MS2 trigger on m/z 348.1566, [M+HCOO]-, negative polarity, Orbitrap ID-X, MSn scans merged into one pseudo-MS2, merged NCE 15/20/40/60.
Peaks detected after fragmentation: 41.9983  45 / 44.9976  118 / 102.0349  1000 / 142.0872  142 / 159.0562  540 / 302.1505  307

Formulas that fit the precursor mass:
C16H21N3O3 (+0.3 ppm), C14H23F2N3S (+1.1 ppm), C11H22ClN7O (+3.2 ppm); 11 CHNOPSFCl formulas within 5 ppm
State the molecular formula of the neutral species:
C16H21N3O3
Main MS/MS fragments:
302.1505 C16H20N3O3-, 159.0562 C9H7N2O-, 142.0872 C7H12NO2-, 41.9983 CNO-
Precursor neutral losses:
CH2O2 (formic acid from the adduct) to 302.1505
Any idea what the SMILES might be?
CCC(C)C(CO)NC(=O)c1nn(C)c(=O)c2ccccc12
